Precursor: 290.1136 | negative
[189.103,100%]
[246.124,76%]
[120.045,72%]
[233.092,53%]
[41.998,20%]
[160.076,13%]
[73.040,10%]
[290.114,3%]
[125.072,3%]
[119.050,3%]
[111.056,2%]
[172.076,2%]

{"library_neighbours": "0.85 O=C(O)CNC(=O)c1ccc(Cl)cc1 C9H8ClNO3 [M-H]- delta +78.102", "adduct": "[M-H]-", "formula": "C14H17N3O4", "class": "Organic acids and derivatives / Carboxylic acids and derivatives", "groups": "carboxylic acid, amide, primary amine, benzene ring, pyrrolidine", "name": "Danegaptide", "smiles": "NCC(=O)N1CC(NC(=O)c2ccccc2)CC1C(=O)O", "instrument": "Orbitrap ID-X", "collision_energy": "NCE 30%"}
